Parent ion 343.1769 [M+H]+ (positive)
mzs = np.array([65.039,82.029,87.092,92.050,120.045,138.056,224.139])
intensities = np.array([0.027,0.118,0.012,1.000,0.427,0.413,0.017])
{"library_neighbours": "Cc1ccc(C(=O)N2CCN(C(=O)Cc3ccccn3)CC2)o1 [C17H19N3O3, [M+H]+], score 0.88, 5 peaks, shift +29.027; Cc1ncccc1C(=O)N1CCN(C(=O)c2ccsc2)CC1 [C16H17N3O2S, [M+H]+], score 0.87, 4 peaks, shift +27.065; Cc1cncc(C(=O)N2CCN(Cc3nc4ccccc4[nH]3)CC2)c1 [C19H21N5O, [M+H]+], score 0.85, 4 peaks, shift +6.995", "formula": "C18H22N4O3", "smiles": "CCc1onc(C)c1C(=O)N1CCN(C(=O)Cc2ccccn2)CC1", "name": "1-[4-(5-ethyl-3-methyl-1,2-oxazole-4-carbonyl)piperazin-1-yl]-2-(pyridin-2-yl)ethan-1-one", "instrument": "Bruker timsTOF Pro 2", "collision_energy": "40 eV", "ccs": "179.2"}
